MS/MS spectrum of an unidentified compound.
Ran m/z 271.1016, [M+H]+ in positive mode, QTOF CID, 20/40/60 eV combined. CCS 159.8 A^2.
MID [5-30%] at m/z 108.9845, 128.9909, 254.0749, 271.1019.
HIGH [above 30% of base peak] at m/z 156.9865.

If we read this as [M+H]+, the neutral should be 271.1016 - 1.0073 = 270.0943 Da.
Formula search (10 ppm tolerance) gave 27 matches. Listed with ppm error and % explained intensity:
C8H13F3N4O3 +1.3 ppm, 94%
C13H16ClFN2O +3.0 ppm, 100%
C12H16FN2O2P +3.6 ppm, 100%
In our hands C13H16ClFN2O and C12H16FN2O2P covered the product ions equally; we went with C13H16ClFN2O (+3.0 ppm, RDBE 6).
Peak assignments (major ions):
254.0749 C13H14ClFNO+, loss of ammonia (H3N)
156.9865 C7H3ClFO+, loss of C6H14N2
128.9909 C6H3ClF+, loss of C7H14N2O
108.9845 C6H2Cl+, loss of C7H15FN2O
Cleavage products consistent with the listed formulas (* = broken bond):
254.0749 *CC1CCN(C(=O)c2ccc(Cl)cc2F)CC1
156.9865 *C(=O)c1ccc(Cl)cc1F
128.9909 *c1ccc(Cl)cc1F
108.9845 *c1ccc(Cl)cc1*
The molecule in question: 1-[1-(4-chloro-2-fluorobenzoyl)piperidin-4-yl]methanamine (C13H16ClFN2O), SMILES NCC1CCN(C(=O)c2ccc(Cl)cc2F)CC1.
